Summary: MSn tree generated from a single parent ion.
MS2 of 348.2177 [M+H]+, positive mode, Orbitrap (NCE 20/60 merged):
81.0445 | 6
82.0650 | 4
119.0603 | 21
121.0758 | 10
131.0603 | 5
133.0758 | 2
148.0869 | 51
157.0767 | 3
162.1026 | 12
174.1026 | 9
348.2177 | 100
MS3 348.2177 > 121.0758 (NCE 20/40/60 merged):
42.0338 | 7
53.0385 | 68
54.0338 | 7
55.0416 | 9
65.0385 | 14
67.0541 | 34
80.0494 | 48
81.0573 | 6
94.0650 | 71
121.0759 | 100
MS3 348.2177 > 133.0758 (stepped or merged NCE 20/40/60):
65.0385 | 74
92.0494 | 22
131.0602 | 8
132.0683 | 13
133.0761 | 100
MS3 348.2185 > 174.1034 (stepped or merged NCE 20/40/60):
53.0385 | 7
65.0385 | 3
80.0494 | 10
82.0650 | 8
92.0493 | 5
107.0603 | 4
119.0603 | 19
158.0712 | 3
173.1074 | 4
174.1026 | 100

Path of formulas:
C21H26N5+ -(C14H17N3)-> C7H9N2+
C21H26N5+ -(C13H17N3)-> C8H9N2+
C21H26N5+ -(C11H14N2)-> C10H12N3+
Deduce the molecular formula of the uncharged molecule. C21H25N5
Give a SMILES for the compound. CC(C)(C)c1nc2ccccc2n1C1CN(c2ccnc(C3CC3)n2)C1
